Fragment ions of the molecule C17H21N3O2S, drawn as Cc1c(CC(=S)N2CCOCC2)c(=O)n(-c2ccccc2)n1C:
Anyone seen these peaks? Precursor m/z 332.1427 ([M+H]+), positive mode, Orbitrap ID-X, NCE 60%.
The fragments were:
212.095: 35.6%; 211.087: 26.0%; 201.102: 45.9%; 197.071: 24.6%; 153.024: 29.4%; 125.029: 18.7%; 82.065: 56.2%; 56.049: 100.0%
